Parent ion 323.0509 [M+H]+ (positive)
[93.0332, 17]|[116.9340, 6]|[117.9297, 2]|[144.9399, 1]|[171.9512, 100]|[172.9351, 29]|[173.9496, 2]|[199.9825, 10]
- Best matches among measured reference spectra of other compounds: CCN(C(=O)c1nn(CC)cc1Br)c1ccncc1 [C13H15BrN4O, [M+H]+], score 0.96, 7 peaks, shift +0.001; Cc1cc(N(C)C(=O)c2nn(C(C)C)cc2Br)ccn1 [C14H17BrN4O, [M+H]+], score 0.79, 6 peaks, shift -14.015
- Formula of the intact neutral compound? C13H15BrN4O
- Identify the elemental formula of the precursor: C13H16BrN4O+
- Assign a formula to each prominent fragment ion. 199.9825 C6H7BrN3+; 172.9351 C4H2BrN2O+
- Putative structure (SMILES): CCN(C(=O)c1c(Br)cnn1CC)c1ccncc1
- Record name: 4-bromo-N,1-diethyl-N-(pyridin-4-yl)-1H-pyrazole-5-carboxamide
- Instrument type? Bruker timsTOF Pro 2
- Energy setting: 60 eV
- Collision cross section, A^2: 163.4
